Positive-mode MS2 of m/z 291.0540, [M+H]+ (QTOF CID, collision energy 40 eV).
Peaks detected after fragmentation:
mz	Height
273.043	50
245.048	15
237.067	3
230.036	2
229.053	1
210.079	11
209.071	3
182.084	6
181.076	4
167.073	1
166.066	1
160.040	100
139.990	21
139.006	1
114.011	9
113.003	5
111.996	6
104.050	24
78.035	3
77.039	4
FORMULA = C14H11ClN2O3
SMILES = Cc1ccc(NC(=O)c2ccncc2Cl)c(C(=O)O)c1
NAME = 2-(3-chloropyridine-4-amido)-5-methylbenzoic acid
